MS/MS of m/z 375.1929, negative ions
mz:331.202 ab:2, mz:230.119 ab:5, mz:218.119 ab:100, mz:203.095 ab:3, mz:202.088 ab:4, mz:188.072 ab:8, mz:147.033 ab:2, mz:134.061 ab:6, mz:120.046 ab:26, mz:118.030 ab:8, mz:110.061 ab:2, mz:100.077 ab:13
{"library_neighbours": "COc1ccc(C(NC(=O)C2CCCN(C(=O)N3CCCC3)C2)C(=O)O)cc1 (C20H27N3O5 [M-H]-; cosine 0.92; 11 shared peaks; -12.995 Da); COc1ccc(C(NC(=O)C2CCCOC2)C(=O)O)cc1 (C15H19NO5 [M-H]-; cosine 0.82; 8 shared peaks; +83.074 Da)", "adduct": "[M-H]-", "neutral_mass": "376.1998", "candidate_formulas": "C20H28N2O5 (+0.9 ppm), C10H27ClF2N10O (-6.4 ppm), C23H30F2S (-9.2 ppm), C25H28O3 (-9.8 ppm); 61 CHNOPSFCl formulas within 10 ppm", "formula": "C20H28N2O5", "smiles": "COc1ccc(C(NC(=O)C2CCCN(C(=O)C(C)(C)C)C2)C(=O)O)cc1", "instrument": "Bruker timsTOF Pro 2", "collision_energy": "40 eV", "ccs": "202.2"}
